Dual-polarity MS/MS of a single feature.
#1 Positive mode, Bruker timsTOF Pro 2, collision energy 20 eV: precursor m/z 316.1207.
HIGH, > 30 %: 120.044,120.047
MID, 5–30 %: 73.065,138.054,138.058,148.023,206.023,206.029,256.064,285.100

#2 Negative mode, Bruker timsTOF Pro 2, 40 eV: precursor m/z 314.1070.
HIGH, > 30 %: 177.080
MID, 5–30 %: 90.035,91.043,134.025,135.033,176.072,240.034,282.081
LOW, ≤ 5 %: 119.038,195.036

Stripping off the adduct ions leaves 315.1134 from 316.1207 as [M+H]+; 315.1143 from 314.1070 as [M-H]-.
formula: C14H21NO5S
fragments: from the [M+H]+ precursor, 285.100 C13H19NO4S+, 256.064 C11H14NO4S+, 138.054 C7H8NO2+, 120.044 C7H6NO+, 73.065 C4H9O+
smiles: CCCOC(=O)c1ccc(NS(=O)(=O)CC(C)OC)cc1
name: propyl 4-(2-methoxypropanesulfonamido)benzoate
